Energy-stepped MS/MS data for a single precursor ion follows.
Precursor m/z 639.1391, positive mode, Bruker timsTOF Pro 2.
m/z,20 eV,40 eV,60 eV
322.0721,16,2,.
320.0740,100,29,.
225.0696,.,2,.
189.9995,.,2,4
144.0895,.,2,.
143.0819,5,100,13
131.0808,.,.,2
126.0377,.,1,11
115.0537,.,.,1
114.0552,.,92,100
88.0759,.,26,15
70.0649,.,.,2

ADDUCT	[2M+H]+
FRAGMENTS	143.0819 C6H11N2O2+; 114.0552 C5H8NO2+; 88.0759 C4H10NO+
FORMULA	C11H17N3O4S2
SMILES	CNS(=O)(=O)c1ccc(CNC(=O)N2CCOCC2)s1
